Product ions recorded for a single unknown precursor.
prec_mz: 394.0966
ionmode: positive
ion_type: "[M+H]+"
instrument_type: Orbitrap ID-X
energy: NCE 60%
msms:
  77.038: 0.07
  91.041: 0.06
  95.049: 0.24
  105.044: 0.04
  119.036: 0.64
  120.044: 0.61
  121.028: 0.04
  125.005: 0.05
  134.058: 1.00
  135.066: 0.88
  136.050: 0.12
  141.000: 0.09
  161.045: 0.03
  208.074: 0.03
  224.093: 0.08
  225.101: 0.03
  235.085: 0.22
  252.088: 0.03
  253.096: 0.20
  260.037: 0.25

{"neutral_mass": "393.0896", "precursor_ion": "C19H16N5O3S+", "fragments": "260.037 C13H10NO3S+; 141.000 C6H5O2S+; 135.066 C6H7N4+; 134.058 C6H6N4+; 120.044 C7H6NO+", "diagnostic_ions": "77.038 = phenyl", "formula": "C19H15N5O3S", "rdbe": "15", "groups": "amide; aniline nitrogen; sulfonamide; benzene ring; pyridine; imidazole", "smiles": "c1cc(C(=O)Nc2nc3ccncc3[nH]2)ccc1NS(=O)(=O)c1ccccc1"}
